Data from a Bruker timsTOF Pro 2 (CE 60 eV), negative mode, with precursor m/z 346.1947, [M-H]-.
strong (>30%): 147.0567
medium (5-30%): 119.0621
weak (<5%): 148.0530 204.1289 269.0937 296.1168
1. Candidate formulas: C18H31ClFNO2 (-2.2 ppm), C22H25N3O (+6.4 ppm), C14H29N5O3S (+8.3 ppm); 27 CHNOPSFCl formulas within 10 ppm
2. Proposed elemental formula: C22H25N3O
3. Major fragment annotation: 147.0567 C8H7N2O-; 119.0621 C7H7N2-
4. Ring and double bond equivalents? 12
5. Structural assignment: c1cc(NCc2cnc3ccccc3c2)cc(NC(=O)C(C)(C)C)c1C
